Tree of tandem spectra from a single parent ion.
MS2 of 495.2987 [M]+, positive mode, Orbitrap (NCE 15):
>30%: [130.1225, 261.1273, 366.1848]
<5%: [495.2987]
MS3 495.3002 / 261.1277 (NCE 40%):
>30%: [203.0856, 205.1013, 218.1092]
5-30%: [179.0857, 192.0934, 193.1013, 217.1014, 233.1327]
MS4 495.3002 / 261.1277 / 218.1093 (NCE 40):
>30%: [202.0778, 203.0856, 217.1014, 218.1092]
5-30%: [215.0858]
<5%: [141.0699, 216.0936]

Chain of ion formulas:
C33H39N2O2+, minus C14H22N2O gives C19H17O+, minus C2H3O gives C17H14+
1. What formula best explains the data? C33H39N2O2+
2. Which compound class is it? Anilides
3. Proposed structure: Cc1ccc(-c2ccc3c(c2)C=C(C(=O)Nc2ccc(C[N+](C)(C)C4CCOCC4)cc2)CCC3)cc1
